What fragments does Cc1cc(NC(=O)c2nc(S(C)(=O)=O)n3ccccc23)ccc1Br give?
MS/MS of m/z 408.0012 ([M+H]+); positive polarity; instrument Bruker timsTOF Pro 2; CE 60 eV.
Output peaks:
m_z = [223.018, 145.040, 144.032, 117.045, 116.037, 104.037, 90.034, 78.985]
I = [100, 82, 64, 58, 57, 38, 21, 25]
ann = ["C9H7N2O3S+", "C8H5N2O+", "C8H4N2O+", "C7H5N2+", "C7H4N2+", "", "", "CH3O2S+"]
